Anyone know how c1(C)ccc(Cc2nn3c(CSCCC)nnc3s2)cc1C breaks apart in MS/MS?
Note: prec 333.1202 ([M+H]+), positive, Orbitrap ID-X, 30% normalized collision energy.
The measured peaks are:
{"x": [257.0854,83.9901,333.1200,119.0854,232.0905,258.0930], "rel_int": [100,86,26,12,6,3], "assignment": ["C13H13N4S+","","C16H21N4S2+","C9H11+","","C13H14N4S+"]}
